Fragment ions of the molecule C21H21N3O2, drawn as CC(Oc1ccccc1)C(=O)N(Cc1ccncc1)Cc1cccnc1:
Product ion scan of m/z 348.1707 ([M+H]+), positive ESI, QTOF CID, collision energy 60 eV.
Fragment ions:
198.103 6 C12H12N3+
181.077 3 C12H9N2+
163.087 12 C9H11N2O+
135.056 8 C7H7N2O+
134.084 5 C8H10N2+
134.060 4 C8H8NO+
134.048 11 C7H6N2O+
133.076 4 C8H9N2+
121.077 5 C7H9N2+
119.061 7 C7H7N2+
107.067 33
106.065 39 C7H8N+
106.053 11 C6H6N2+
93.058 100 C6H7N+
92.050 16 C6H6N+
80.050 30 C5H6N+
79.042 20 C5H5N+
78.034 3 C5H4N+
67.042 3
65.039 3 C5H5+
Collision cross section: 181.0
